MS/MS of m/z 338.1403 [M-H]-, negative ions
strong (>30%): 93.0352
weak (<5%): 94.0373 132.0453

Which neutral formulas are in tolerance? C13H27ClN3O3P (-0.8 ppm), C20H21NO4 (+1.5 ppm), C17H22FNO5 (-1.8 ppm), C18H20F3NO2 (+8.7 ppm); 46 CHNOPSFCl formulas within 10 ppm. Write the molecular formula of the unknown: C20H21NO4. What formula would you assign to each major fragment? 93.0352 C6H5O-. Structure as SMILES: O=C(O)C1CCN(C(=O)c2ccccc2COc2ccccc2)CC1. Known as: 1-[2-(phenoxymethyl)benzoyl]piperidine-4-carboxylic acid. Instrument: Bruker timsTOF Pro 2. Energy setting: 60 eV. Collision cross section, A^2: 188.4.
